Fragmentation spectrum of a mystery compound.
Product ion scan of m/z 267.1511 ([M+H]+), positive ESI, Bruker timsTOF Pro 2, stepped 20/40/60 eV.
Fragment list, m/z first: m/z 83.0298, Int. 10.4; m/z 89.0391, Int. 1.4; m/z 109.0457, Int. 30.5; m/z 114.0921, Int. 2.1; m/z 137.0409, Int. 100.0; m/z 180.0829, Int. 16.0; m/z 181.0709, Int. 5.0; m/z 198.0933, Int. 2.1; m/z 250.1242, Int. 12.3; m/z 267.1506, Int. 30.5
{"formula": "C14H19FN2O2", "smiles": "Cc1ccc(C(=O)N2CCOC(C(C)N)C2)c(F)c1"}
